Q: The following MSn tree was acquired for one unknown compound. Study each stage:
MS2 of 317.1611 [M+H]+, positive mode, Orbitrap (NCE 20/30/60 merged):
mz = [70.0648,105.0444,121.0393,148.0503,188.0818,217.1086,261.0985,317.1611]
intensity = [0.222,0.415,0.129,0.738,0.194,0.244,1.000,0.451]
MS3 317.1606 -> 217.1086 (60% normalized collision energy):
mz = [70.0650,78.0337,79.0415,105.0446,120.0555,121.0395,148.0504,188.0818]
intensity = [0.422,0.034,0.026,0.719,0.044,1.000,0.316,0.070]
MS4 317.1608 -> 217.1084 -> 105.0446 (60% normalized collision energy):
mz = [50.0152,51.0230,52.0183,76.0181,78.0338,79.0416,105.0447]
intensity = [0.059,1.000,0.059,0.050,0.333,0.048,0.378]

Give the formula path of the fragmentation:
C16H21N4O3+ -(C5H8O2)-> C11H13N4O+ -(C5H8N2O)-> C6H5N2+
Formula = C16H20N4O3
Smiles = CC(C)(C)OC(=O)N1CCCC1c1nc(-c2ccncc2)no1
